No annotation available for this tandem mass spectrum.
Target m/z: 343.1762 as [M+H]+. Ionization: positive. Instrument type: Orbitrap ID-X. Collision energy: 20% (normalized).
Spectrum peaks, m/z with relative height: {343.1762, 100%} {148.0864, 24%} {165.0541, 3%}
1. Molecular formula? C18H22N4O3
2. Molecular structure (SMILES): COc1cc(OC)cc(C(=O)N(C)C2CN(c3ccc(C)nn3)C2)c1
